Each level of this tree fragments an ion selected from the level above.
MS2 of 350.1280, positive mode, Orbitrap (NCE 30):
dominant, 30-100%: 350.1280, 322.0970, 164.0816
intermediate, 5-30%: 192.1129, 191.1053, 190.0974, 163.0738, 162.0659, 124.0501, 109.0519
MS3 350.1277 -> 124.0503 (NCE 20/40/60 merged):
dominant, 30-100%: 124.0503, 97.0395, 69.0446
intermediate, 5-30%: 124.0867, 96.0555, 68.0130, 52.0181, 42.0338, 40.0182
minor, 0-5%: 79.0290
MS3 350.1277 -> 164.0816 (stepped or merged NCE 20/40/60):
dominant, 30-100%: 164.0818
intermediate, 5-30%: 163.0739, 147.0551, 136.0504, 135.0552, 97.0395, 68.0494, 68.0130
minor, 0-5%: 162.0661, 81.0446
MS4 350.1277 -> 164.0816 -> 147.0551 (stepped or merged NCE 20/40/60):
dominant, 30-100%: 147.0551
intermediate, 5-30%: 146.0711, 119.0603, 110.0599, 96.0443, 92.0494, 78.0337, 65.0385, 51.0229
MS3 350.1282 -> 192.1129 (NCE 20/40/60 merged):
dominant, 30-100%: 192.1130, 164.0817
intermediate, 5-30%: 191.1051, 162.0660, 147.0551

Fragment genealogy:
C15H20N5O3S+ -(C10H14N2O2S)-> C5H6N3O+
C15H20N5O3S+ -(C7H10N2O2S)-> C8H10N3O+ -(H3N)-> C8H7N2O+
C15H20N5O3S+ -(C5H6N2O2S)-> C10H14N3O+
Q: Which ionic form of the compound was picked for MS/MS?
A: [M+H]+
Q: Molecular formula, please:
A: C15H19N5O3S
Q: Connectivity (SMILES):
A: CCOc1nccnc1N1CCC(NS(=O)(=O)c2cccnc2)C1
Q: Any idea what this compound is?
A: N-[1-(3-ETHOXYPYRAZIN-2-YL)PYRROLIDIN-3-YL]PYRIDINE-3-SULFONAMIDE
